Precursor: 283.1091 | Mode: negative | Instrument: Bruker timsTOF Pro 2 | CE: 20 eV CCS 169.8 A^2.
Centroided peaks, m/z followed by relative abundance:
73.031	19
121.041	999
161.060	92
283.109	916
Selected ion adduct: [M-H]-
Neutral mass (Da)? 284.1161
Q: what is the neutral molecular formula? C16H16N2O3
Elemental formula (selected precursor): C16H15N2O3-
functional_groups: carboxylic acid; amide; benzene ring; pyridine
Proposed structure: CC(C(=O)O)C(NC(=O)c1ccncc1)c1ccccc1
